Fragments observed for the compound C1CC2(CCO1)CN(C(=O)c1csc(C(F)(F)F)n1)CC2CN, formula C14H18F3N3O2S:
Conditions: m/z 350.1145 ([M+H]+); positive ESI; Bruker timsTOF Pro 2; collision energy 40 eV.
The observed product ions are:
79.054(0.12) (C6H7+)|81.070(0.07) (C6H9+)|91.054(0.12) (C7H7+)|93.070(0.07) (C7H9+)|95.086(0.06) (C7H11+)|97.065(0.13) (C6H9O+)|107.086(0.12) (C8H11+)|108.082(0.11)|110.097(0.13) (C7H12N+)|119.086(0.06) (C9H11+)|154.123(0.11) (C9H16NO+)|179.973(1.00) (C5HF3NOS+)|197.000(0.06) (C5H4F3N2OS+)|209.000(0.22) (C6H4F3N2OS+)|249.031(0.07) (C9H8F3N2OS+)|350.114(0.12) (C14H19F3N3O2S+)
CCS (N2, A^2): 174.8
